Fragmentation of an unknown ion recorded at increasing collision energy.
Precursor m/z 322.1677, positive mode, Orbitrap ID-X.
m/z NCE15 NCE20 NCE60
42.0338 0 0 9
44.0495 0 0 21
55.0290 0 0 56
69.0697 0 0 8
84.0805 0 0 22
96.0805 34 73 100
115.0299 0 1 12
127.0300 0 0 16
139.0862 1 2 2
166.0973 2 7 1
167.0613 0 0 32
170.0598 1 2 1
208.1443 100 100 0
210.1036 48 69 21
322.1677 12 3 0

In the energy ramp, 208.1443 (C11H18N3O+) starts as the base peak and 96.0805 (C6H10N+) ends as it.
1. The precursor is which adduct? [M+H]+
2. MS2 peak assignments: 210.1036 C10H13FN3O+, 208.1443 C11H18N3O+, 167.0613 C8H8FN2O+, 127.0300 C5H4FN2O+, 115.0299 C4H4FN2O+, 96.0805 C6H10N+, 84.0805 C5H10N+, 55.0290 C2H3N2+
3. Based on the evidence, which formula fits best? C15H20FN5O2
4. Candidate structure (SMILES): CC(C)c1noc(CN2CCC(Oc3ncc(F)cn3)CC2)n1
